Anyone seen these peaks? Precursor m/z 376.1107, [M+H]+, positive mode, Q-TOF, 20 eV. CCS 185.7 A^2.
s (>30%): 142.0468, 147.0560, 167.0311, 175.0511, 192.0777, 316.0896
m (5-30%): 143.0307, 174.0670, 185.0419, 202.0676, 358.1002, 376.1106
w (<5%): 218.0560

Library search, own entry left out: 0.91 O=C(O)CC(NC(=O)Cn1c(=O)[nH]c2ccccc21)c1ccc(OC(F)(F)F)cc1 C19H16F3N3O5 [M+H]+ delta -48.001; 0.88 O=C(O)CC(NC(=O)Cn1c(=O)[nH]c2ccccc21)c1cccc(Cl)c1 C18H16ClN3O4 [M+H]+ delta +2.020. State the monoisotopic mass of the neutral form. 375.1031. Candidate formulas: C18H15F2N3O4 (+1.0 ppm), C12H21Cl2F2N5O2 (-1.6 ppm), C14H21ClF3NO5 (-7.0 ppm), C12H24Cl2FN5OS (-7.6 ppm); 123 CHNOPSFCl formulas within 10 ppm. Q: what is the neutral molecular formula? C18H15F2N3O4. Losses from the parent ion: H2O (water) to 358.1002; C2H4O2 (acetic acid) to 316.0896. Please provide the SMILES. O=C(O)CC(NC(=O)Cn1c(=O)[nH]c2ccccc21)c1ccc(F)cc1F.
